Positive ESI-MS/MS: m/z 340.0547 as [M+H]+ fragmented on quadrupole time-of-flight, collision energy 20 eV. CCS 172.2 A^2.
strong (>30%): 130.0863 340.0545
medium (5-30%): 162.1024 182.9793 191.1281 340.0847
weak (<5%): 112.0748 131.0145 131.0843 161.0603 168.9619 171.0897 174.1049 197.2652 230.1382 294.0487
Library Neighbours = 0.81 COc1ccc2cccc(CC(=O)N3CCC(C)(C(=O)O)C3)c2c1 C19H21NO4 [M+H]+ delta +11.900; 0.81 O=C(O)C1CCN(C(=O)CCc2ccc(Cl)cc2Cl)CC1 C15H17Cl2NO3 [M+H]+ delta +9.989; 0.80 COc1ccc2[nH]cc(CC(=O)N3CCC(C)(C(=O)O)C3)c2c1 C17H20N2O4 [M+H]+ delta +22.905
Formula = C15H18BrNO3
Fragments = 191.1281 C12H17NO+; 182.9793 C8H8Br+; 130.0863 C6H12NO2+
Smiles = O=C(O)C1CCN(C(=O)CCc2ccc(Br)cc2)CC1
